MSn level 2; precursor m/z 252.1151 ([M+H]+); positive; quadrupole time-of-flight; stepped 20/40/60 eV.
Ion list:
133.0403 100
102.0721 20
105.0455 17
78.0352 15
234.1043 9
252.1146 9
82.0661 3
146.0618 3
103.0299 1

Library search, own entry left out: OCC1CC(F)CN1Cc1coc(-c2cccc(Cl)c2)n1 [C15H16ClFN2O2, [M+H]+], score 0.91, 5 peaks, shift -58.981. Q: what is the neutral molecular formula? C12H14FN3O2. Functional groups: amide; alcohol; nitrile; pyrrolidine. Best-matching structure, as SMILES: Cn1cc(C#N)cc1C(=O)N1CC(F)CC1CO.
